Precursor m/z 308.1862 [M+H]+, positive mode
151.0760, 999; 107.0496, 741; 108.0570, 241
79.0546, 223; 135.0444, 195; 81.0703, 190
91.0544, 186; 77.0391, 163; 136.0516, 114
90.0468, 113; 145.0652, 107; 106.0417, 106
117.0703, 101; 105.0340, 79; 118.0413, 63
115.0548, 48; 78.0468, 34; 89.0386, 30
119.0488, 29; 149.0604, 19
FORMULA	C17H25NO4
FRAGMENTS	151.0760 C9H11O2+; 135.0444 C8H7O2+; 108.0570 C7H8O+; 107.0496 C7H7O+; 79.0546 C6H7+
SMILES	COc1ccc(CCC(=O)NC2CCC(O)CC2)cc1OC
INSTRUMENT	Bruker timsTOF Pro 2
COLLISION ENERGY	60 eV
CCS	179.8
